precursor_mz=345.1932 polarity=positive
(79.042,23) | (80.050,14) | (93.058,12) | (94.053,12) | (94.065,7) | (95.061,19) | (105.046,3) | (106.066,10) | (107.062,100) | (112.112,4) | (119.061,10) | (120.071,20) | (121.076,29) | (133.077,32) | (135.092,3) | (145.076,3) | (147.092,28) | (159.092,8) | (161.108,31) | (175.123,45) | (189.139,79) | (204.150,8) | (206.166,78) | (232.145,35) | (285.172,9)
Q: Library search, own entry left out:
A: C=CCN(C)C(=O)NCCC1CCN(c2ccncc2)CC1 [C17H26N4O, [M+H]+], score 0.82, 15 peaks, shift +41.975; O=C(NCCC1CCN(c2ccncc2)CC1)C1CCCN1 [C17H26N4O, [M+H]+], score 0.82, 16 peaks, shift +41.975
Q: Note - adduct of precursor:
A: [M+H]+
Q: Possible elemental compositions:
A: C18H24N4O3 (+3.1 ppm), C14H29FO8 (+3.7 ppm), C13H30F2N4S2 (-6.0 ppm); 41 CHNOPSFCl formulas within 10 ppm
Q: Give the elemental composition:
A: C18H24N4O3
Q: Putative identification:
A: 3-(methoxymethyl)-N-{2-[1-(pyridin-4-yl)piperidin-4-yl]ethyl}-1,2-oxazole-4-carboxamide
Q: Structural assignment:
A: COCc1nocc1C(=O)NCCC1CCN(c2ccncc2)CC1
Q: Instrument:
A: Bruker timsTOF Pro 2
Q: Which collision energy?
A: 60 eV
Q: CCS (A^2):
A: 185.1
